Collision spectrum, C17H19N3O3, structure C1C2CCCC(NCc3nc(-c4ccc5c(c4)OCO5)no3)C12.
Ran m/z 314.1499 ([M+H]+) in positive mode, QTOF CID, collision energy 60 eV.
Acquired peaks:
95.0866[1.000]
93.0711[0.386]
77.0396[0.113]
67.0560[0.085]
91.0558[0.073]
121.0284[0.071]
80.0639[0.054]
163.0482[0.036]
148.0395[0.034]
149.0462[0.021]
129.0656[0.020]
Collision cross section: 244.4
